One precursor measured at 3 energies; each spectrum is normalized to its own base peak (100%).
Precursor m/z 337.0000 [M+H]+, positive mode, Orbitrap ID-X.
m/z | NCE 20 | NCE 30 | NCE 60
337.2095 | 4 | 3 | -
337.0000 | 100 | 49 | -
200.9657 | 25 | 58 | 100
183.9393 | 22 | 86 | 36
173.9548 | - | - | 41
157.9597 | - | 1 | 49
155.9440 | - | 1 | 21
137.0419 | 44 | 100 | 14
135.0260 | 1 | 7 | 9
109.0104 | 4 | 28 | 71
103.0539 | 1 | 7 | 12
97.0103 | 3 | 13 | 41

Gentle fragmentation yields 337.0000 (C14H14BrN2OS+) as the main ion, while stronger fragmentation makes 200.9657 (C6H6BrN2O+) the main ion.
Q: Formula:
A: C14H13BrN2OS
Q: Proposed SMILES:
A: O=C(NCC1(c2ccsc2)CC1)c1cncc(Br)c1
